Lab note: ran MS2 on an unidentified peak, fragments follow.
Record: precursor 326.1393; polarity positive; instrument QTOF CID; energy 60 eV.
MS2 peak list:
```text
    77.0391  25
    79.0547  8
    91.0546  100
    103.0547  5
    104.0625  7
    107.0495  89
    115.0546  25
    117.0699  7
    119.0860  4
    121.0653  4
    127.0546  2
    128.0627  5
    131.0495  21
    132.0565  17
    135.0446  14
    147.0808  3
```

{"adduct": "[M+H]+", "formula": "C19H19NO4", "smiles": "COc1ccccc1C1(C(=O)NCc2ccc(C(=O)O)cc2)CC1"}
